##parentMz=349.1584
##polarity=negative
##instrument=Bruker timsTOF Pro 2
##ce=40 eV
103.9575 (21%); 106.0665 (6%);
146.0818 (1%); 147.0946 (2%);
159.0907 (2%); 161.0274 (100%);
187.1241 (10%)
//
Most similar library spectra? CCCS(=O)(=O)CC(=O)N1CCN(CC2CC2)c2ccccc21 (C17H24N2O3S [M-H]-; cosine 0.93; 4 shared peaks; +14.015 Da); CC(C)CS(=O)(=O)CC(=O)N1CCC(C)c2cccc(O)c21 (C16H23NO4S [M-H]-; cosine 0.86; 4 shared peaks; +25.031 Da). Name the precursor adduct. [M-H]-. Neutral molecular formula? C18H26N2O3S. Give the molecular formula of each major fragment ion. 187.1241 C12H15N2-, 161.0274 C6H9O3S-, 106.0665 C7H8N-, 103.9575 C2O3S-. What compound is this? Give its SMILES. Cc1cccc2c1N(C1CC1)CCN2C(=O)CS(=O)(=O)CC(C)C.
